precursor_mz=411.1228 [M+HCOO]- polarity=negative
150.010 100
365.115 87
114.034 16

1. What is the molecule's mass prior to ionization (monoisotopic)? 366.1247
2. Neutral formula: C20H19ClN4O
3. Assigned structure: CCCn1cnc2cc(CNC(=O)c3cc4cc(Cl)ccc4[nH]3)ccc21
4. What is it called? 5-CHLORO-N-[(1-PROPYL-1H-1,3-BENZODIAZOL-5-YL)METHYL]-1H-INDOLE-2-CARBOXAMIDE
5. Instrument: Orbitrap ID-X
6. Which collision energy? merged NCE 15/20/60
